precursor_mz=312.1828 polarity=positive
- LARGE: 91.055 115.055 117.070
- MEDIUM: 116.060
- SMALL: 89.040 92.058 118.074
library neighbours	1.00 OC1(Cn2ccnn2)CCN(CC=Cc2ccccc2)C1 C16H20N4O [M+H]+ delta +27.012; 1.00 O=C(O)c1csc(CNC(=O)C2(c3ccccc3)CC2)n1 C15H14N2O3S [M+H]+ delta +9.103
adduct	[M+H]+
formula	C17H21N5O
diagnostic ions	91.055 = benzyl/tropylium
smiles	NC(=O)c1ncn(C2CCCN(CC=Cc3ccccc3)C2)n1
name	1-[1-(3-phenylprop-2-en-1-yl)piperidin-3-yl]-1H-1,2,4-triazole-3-carboxamide
instrument	Bruker timsTOF Pro 2
collision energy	60 eV
ccs	179.2
